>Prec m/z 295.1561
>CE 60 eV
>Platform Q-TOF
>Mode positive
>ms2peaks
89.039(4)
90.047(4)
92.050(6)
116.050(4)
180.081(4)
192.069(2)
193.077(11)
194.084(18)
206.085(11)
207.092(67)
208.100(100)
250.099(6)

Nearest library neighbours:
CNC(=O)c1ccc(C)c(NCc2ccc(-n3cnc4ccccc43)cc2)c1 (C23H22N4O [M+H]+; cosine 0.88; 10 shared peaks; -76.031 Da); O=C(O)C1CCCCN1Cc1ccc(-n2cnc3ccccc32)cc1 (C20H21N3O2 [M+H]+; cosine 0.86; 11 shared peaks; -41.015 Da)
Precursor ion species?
[M+H]+
Give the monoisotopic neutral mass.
294.1481
Possible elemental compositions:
C14H19FN4O2 (-1.3 ppm), C17H18N4O (+2.6 ppm), C9H19F5N4O (+3.1 ppm), C16H23ClN2O (-3.6 ppm), C16H22O5 (+7.1 ppm); 21 CHNOPSFCl formulas within 10 ppm
Composition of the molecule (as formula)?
C17H18N4O
Propose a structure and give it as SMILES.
CCNC(=O)NCc1ccc(-n2cnc3ccccc32)cc1
